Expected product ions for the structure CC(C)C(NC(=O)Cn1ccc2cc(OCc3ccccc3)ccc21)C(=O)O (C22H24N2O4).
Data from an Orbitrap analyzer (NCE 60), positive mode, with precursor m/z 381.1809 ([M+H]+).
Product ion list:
65.038,0.03 [C5H5+] 91.054,1.00 [C7H7+] 105.070,0.03 117.057,0.04 [C8H7N+] 145.052,0.10 [C9H7NO+]
208.112,0.04 [C15H14N+] 236.107,0.07 [C16H14NO+]
